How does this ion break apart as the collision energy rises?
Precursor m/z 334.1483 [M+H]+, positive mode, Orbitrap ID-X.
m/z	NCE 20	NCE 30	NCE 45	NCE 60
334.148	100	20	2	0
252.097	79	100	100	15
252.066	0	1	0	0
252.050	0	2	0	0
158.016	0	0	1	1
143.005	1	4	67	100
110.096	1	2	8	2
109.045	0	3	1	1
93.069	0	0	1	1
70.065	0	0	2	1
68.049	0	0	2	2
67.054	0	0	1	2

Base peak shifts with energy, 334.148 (C18H22ClFN3+) first, then 143.005 (C7H5ClF+) at the top of the ramp.
FRAGMENTS	252.097 C14H16ClFN+; 143.005 C7H5ClF+
FORMULA	C18H21ClFN3
SMILES	Cc1cnn(C2CC3CCC(C2)N3Cc2c(F)cccc2Cl)c1
